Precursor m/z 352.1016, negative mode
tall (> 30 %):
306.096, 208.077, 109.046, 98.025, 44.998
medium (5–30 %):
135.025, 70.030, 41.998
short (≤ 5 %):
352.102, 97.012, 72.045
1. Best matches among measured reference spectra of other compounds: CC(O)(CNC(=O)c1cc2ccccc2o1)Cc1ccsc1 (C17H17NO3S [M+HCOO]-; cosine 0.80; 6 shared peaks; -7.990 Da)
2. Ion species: [M+HCOO]-
3. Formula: C16H18FNO2S
4. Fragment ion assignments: 306.096 C16H17FNO2S-, 109.046 C7H6F-, 98.025 C4H4NO2-
5. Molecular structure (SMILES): CC(O)(CNC(=O)Cc1ccc(F)cc1)Cc1ccsc1
6. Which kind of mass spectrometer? Orbitrap ID-X, MSn scans merged into one pseudo-MS2
7. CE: NCE 15/20/40/60 merged
